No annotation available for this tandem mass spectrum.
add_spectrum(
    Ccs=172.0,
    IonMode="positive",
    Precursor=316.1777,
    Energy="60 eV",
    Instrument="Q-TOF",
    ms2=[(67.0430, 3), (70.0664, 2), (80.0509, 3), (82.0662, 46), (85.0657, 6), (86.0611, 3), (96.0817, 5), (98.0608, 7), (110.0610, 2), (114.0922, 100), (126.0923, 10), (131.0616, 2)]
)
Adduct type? [M+H]+. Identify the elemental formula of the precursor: C16H22N5O2+. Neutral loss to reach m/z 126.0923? C9H10N4O. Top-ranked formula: C16H21N5O2. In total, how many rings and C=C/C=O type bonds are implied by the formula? 9. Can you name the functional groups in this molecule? amide; methoxy; tertiary amine; benzene ring; pyrrolidine. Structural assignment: COCC1(C(N)=O)CCCN1Cc1ncnn1-c1ccccc1.
